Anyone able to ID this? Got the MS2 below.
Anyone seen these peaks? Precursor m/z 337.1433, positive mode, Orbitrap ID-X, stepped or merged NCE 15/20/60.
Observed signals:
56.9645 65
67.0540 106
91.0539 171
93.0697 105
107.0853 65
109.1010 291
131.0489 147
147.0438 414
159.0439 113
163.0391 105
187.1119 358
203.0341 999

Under [M+H-H2O]+, neutral M equals 337.1433 + 17.0033 = 354.1466 Da.
The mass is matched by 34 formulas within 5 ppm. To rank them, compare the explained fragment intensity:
C21H22O5 -0.4 ppm, 98%
C14H22N6O3S -2.3 ppm, 98%
C18H23FO6 -3.6 ppm, 98%
Equal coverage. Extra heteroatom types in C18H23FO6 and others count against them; C21H22O5 stands (-0.4 ppm, RDBE 11).
Explaining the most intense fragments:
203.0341 C11H7O4+, loss of C10H14
159.0439 C10H7O2+, loss of C11H14O2
109.1010 C8H13+, loss of C13H8O4
107.0853 C8H11+, loss of C13H10O4
93.0697 C7H9+, loss of C14H12O4
67.0540 C5H7+, loss of C16H14O4
Biosynthetic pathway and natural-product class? Shikimates and Phenylpropanoids / Coumarins / Furocoumarins
Note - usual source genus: Hansenia
So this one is Notopterol, C21H22O5, with SMILES CC(C)=CC(O)CC(C)=CCOc1c2ccoc2cc2oc(=O)ccc12.
The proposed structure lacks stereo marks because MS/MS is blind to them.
